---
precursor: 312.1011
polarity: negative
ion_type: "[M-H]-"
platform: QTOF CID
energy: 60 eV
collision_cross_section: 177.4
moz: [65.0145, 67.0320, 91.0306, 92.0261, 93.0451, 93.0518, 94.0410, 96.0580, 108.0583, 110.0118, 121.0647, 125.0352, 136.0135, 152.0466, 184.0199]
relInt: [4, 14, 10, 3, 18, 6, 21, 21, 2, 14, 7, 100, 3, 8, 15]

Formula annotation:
C13H19N3O4S
Which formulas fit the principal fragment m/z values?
184.0199 C6H6N3O2S-, 125.0352 C5H5N2O2-, 96.0580 C4H6N3-, 94.0410 C4H4N3-, 93.0451 C5H5N2-
Predicted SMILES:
C=CCCCS(=O)(=O)Nc1nc2n(c1C(=O)OC)CCC2
